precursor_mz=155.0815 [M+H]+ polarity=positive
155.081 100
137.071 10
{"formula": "C7H10N2O2", "fragments": "137.071 C7H9N2O+", "neutral_losses": "H2O (water) to 137.071", "smiles": "C(C)(C)c1cc(C(=O)O)n[nH]1", "instrument": "Orbitrap ID-X", "collision_energy": "20% (normalized)"}
